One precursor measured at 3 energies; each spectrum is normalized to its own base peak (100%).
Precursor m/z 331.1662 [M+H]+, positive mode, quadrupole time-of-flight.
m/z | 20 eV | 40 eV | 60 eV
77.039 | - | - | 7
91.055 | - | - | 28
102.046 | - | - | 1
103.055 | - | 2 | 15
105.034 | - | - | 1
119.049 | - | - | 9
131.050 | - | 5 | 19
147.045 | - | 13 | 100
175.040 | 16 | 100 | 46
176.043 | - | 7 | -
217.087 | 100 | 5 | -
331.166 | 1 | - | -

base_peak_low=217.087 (C13H13O3+); base_peak_high=147.045 (C9H7O2+)
- Note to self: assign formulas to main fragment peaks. 217.087 C13H13O3+; 175.040 C10H7O3+; 147.045 C9H7O2+; 131.050 C9H7O+; 103.055 C8H7+; 91.055 C7H7+
- Which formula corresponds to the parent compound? C18H22N2O4
- Give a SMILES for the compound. CCCOc1ccc2c(c1)OCC(C(=O)N1CCC(C(N)=O)C1)=C2
- Which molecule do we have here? 1-(7-propoxy-2H-chromene-3-carbonyl)pyrrolidine-3-carboxamide
